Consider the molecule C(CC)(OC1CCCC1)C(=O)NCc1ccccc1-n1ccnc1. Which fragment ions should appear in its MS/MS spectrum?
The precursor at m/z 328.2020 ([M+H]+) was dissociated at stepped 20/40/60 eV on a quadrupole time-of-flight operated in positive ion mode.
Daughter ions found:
DOMINANT [> 30 %]: 130.066 [C9H8N+], 157.077 [C10H9N2+], 260.140 [C14H18N3O2+], 328.203 [C19H26N3O2+] | INTERMEDIATE [5–30 %]: 103.055 [C8H7+], 156.069 [C10H8N2+], 174.104 [C10H12N3+], 184.088 [C11H10N3+] | MINOR [≤ 5 %]: 77.039 [C6H5+], 116.051 [C8H6N+], 117.057 [C8H7N+], 155.061 [C10H7N2+], 185.095, 214.135 [C13H16N3+], 242.130 [C14H16N3O+]
CCS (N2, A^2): 184.3
